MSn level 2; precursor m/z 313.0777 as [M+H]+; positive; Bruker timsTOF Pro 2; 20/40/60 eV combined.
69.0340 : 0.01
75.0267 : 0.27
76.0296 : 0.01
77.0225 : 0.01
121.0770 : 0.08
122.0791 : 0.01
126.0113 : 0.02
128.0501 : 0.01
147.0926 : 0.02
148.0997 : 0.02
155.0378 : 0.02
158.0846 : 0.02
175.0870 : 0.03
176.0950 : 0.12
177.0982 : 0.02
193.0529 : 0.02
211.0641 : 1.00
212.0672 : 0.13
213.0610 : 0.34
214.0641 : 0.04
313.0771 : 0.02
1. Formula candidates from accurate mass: C7H8F4N8O2 (-0.7 ppm), C14H17ClN2O2S (+1.6 ppm), C8H17F4N2O2PS (+6.3 ppm); 72 CHNOPSFCl formulas within 10 ppm
2. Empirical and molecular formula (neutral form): C14H17ClN2O2S
3. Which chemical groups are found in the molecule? amide, lactam, thioether, benzene ring, aryl chloride
4. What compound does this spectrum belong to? N-[2-chloro-5-(2-oxopyrrolidin-1-yl)phenyl]-2-(methylsulfanyl)propanamide
5. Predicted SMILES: CSC(C)C(=O)Nc1cc(N2CCCC2=O)ccc1Cl
